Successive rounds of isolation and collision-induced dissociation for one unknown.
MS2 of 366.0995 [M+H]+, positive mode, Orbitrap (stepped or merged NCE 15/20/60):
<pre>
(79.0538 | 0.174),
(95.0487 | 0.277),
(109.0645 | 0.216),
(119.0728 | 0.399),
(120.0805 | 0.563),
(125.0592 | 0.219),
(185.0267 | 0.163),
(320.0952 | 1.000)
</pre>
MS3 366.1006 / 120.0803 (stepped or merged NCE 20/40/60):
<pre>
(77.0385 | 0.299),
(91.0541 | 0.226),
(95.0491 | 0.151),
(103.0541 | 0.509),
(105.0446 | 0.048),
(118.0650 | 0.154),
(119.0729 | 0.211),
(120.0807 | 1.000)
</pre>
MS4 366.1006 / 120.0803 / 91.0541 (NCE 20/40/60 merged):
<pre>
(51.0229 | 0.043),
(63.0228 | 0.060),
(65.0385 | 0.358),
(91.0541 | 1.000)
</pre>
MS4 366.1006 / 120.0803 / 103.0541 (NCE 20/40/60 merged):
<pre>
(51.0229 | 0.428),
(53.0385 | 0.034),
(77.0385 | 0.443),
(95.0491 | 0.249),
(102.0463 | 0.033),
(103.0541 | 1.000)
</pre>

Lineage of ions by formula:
C17H20NO6S+, minus C9H10O6S gives C8H10N+, minus CH3N gives C7H7+
C17H20NO6S+, minus C9H10O6S gives C8H10N+, minus H3N gives C8H7+
1. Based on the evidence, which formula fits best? C17H19NO6S
2. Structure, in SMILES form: COc1ccc(OC)c(S(=O)(=O)NC(Cc2ccccc2)C(=O)O)c1
3. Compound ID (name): N-[(2,5-dimethoxyphenyl)sulfonyl]phenylalanine
